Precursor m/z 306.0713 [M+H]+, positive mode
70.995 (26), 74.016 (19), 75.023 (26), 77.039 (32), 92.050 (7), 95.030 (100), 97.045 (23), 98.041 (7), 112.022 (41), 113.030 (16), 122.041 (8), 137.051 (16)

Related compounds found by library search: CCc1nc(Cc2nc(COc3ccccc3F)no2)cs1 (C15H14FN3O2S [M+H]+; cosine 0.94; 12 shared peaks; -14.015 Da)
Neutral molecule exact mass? 305.0634
Based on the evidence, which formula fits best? C14H12FN3O2S
Give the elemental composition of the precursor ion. C14H13FN3O2S+
Which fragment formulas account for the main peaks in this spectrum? 112.022 C5H6NS+, 95.030 C6H4F+, 77.039 C6H5+
What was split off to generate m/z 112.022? C9H7FN2O2
Resolved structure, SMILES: Cc1nc(Cc2nc(COc3ccccc3F)no2)cs1
Which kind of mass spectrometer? Bruker timsTOF Pro 2
CE: 60 eV
Collision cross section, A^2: 164.8
